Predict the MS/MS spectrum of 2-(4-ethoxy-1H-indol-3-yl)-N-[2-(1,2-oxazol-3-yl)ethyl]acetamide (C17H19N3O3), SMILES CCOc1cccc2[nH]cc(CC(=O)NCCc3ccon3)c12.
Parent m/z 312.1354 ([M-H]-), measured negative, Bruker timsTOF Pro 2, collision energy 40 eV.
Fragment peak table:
masses <- c(187.0517, 171.0706, 171.0329, 169.0414, 145.0531, 144.0457, 111.0561, 68.0140)
heights <- c(6, 3, 11, 2, 100, 21, 3, 4)
ion <- c("C10H7N2O2-", "C11H9NO-", "C10H5NO2-", "C10H5N2O-", "C9H7NO-", "C9H6NO-", "C5H7N2O-", "C3H2NO-")
Ion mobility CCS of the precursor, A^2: 167.6
